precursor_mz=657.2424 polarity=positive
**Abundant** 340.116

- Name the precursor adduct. [2M+Na]+
- Give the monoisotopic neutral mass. 317.1263
- Which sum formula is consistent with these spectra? C17H19NO5
- Which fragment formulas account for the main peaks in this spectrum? 340.116 C17H19NNaO5+
- Instrument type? Bruker timsTOF Pro 2
- Collision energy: 40 eV
- CCS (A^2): 241.9
